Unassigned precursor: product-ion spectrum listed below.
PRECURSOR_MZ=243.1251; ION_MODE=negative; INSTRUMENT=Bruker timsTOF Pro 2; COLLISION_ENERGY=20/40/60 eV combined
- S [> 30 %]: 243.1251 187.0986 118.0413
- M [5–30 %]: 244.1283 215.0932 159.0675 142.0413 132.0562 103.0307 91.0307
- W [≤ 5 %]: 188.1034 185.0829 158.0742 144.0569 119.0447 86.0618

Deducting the [M-H]- adduct from the precursor gives 243.1251 + 1.0073 = 244.1324 Da.
Filtering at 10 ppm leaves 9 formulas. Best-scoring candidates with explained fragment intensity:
C13H16N4O -0.1 ppm, 91%
C11H21N2O2P -6.9 ppm, 84%
C12H21ClN2O -7.6 ppm, 75%
Final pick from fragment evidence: C13H16N4O, at -0.1 ppm, RDBE 8.
Here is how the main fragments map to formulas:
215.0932 C11H11N4O-, loss of ethylene (C2H4)
187.0986 C10H11N4-, loss of C3H4O
159.0675 C8H7N4-, loss of C5H8O
142.0413 C8H4N3-, loss of C5H11NO
132.0562 C7H6N3-, loss of C6H9NO
118.0413 C6H4N3-, loss of C7H11NO
103.0307 C6H3N2-, loss of C7H12N2O
91.0307 C5H3N2-, loss of C8H12N2O
86.0618 C4H8NO-, loss of C9H7N3
Annotated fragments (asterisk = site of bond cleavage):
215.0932 *C(=O)N1CCC(Nc2ccc(C#N)nc2)C1
187.0986 *N1CCC(Nc2ccc(C#N)nc2)C1
132.0562 *C(*)Nc1ccc(C#N)nc1
118.0413 *Nc1ccc(C#N)nc1
This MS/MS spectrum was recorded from CCC(=O)N1CCC(Nc2ccc(C#N)nc2)C1, which has the formula C13H16N4O.
